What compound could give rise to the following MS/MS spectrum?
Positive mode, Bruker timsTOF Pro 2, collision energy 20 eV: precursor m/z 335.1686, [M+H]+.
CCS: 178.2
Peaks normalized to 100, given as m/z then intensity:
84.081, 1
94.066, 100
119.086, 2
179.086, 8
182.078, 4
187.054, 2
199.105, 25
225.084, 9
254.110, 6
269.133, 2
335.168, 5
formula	C17H20F2N4O
smiles	Cn1ccc(CNC(=O)NC2CCN(c3ccc(F)cc3F)C2)c1
name	1-[1-(2,4-difluorophenyl)pyrrolidin-3-yl]-3-[(1-methyl-1H-pyrrol-3-yl)methyl]urea
